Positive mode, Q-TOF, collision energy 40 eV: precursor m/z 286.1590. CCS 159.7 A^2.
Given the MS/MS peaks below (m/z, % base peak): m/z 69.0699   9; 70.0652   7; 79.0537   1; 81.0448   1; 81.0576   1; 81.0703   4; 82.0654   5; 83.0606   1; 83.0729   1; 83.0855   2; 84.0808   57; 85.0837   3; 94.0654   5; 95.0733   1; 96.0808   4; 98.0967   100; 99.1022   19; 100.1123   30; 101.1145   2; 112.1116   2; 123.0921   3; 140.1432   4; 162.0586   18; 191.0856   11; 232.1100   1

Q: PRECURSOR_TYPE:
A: [M+H]+
Q: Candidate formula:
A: C13H23N3O2S
Q: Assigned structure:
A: CC1CCCN(S(=O)(=O)N(CCC#N)CC2CC2)C1
Q: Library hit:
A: 3-[(cyclopropylmethyl)[(3-methylpiperidin-1-yl)sulfonyl]amino]propanenitrile
